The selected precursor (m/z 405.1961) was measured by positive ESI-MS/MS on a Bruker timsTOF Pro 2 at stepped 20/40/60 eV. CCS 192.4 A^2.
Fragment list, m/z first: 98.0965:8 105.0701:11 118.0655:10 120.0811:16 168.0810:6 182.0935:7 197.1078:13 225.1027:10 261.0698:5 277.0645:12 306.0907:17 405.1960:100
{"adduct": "[M+H]+", "formula": "C20H28N4O3S", "smiles": "CC1CCN(Cc2cccc(CNS(=O)(=O)c3cc(C(N)=O)n(C)c3)c2)CC1"}
